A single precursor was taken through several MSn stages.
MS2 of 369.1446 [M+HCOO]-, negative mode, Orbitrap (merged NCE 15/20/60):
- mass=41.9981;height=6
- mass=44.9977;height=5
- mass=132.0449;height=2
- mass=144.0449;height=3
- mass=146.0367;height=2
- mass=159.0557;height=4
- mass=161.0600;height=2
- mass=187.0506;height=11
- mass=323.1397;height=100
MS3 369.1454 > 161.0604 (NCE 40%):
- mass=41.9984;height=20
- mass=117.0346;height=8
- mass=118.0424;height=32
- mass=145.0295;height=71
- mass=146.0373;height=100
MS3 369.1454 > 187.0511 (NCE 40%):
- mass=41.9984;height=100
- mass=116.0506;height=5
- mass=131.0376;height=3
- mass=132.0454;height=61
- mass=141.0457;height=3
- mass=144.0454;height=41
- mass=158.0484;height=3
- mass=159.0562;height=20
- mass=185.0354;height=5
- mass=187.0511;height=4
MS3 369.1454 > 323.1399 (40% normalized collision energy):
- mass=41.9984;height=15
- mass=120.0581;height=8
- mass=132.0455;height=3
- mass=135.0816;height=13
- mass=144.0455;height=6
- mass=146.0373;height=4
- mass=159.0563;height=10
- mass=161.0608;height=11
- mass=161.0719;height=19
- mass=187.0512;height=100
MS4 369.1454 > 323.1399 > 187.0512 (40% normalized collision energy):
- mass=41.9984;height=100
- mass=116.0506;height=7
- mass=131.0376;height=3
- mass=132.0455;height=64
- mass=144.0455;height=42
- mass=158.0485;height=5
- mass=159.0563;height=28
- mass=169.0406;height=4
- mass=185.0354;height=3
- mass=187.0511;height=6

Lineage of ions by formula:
C20H21N2O5- -(C10H12N2O3)-> C10H9O2-
C20H21N2O5- -(C10H14O3)-> C10H7N2O2-
C20H21N2O5- -(CH2O2)-> C19H19N2O3- -(C9H12O)-> C10H7N2O2-
{"formula": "C19H20N2O3", "smiles": "COc1cc(CC(=O)Nc2cccc3c2CCNC3=O)ccc1C"}
